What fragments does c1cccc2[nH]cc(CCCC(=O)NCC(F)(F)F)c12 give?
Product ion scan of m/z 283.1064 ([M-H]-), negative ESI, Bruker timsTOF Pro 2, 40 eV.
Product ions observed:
68.9965 54 CF3-
116.0507 74 C8H6N-
128.0500 11 C9H6N-
130.0659 10 C9H8N-
141.0467 6
142.0665 32 C10H8N-
155.0742 21
156.0817 100 C11H10N-
166.0661 18 C12H8N-
167.0629 12
168.0816 16 C12H10N-
182.0617 7 C12H8NO-
184.0763 48 C12H10NO-
195.0561 11
195.0927 30 C13H11N2-
213.1038 22 C13H13N2O-
